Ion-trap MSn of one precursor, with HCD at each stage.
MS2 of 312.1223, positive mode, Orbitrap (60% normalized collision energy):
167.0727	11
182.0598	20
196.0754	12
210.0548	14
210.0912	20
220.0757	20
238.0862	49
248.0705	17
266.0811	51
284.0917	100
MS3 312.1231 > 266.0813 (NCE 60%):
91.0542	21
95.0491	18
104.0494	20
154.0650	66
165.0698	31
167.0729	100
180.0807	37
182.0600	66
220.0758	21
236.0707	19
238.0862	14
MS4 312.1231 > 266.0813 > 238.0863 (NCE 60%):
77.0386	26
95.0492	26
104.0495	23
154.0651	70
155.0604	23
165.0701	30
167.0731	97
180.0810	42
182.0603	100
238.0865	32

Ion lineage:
C18H18NO4+ -(C2H6O)-> C16H12NO3+ -(CO)-> C15H12NO2+
What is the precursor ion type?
[M+H]+
Chemical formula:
C18H17NO4
Suggested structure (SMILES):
c12c(cc(C(=O)OCC)c(=O)n1-c1ccccc1)C(=O)CCC2
